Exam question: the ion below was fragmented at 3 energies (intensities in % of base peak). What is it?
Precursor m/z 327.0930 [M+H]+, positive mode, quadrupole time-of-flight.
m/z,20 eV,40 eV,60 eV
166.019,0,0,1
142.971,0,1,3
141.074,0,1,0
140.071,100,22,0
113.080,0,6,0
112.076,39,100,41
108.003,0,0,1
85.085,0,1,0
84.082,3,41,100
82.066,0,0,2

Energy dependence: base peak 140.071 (C7H10NO2+) at low CE -> 84.082 (C5H10N+) at high CE.
Annotate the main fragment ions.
140.071 C7H10NO2+; 112.076 C6H10NO+; 84.082 C5H10N+
Neutral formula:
C15H19ClN2O2S
Give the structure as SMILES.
O=C(CN1CCCCC1=O)NCCSc1ccc(Cl)cc1
